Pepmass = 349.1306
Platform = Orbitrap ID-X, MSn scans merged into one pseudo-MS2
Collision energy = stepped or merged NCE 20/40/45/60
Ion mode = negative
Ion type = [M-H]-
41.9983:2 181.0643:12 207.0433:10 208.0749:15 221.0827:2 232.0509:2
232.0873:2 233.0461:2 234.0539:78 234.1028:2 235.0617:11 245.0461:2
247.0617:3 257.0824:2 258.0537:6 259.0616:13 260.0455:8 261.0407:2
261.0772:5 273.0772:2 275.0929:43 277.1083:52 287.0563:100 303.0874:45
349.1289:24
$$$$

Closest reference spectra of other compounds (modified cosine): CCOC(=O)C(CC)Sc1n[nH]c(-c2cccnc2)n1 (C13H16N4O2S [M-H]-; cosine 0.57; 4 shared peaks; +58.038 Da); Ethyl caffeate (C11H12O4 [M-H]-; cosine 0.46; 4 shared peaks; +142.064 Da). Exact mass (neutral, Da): 350.1379. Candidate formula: C19H18N4O3. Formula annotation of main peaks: 303.0874 C17H11N4O2-; 287.0563 C16H7N4O2-; 277.1083 C16H13N4O-. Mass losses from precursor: C2H6O (ethanol) to 303.0874. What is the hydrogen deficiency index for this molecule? 13. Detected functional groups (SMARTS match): ester; amide; benzene ring; pyrimidine. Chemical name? JAK3-IN-6. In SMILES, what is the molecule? C=C(C)C(=O)Nc1cccc(-c2ncnc3[nH]cc(C(=O)OCC)c23)c1.
